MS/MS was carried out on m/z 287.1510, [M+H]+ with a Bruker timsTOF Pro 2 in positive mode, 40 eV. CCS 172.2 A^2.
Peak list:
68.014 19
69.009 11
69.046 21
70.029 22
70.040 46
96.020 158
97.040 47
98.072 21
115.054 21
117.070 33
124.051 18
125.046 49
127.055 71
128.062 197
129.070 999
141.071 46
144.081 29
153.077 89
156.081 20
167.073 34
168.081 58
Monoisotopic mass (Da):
286.1430
Give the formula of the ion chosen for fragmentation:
C15H19N4O2+
Top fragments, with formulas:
129.070 C10H9+; 128.062 C10H8+; 96.020 C3H2N3O+
What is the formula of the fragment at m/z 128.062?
C10H8+
Which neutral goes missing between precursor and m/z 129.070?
C5H10N4O2
What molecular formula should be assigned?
C15H18N4O2
From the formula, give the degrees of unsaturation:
9
Structural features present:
amide; alcohol; benzene ring
Which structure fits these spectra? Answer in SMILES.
CCn1nncc1C(=O)NCC1(O)Cc2ccccc2C1
